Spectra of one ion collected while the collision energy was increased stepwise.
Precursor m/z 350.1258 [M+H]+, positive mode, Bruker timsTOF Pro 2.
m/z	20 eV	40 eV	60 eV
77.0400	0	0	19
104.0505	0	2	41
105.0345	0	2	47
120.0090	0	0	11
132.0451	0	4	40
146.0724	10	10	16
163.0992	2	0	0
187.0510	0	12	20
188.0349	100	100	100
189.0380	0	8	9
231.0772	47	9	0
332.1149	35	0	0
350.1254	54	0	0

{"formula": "C18H15N5O3", "smiles": "N#Cc1cccnc1NCCNC(=O)c1ccc(-c2ccco2)[nH]c1=O"}
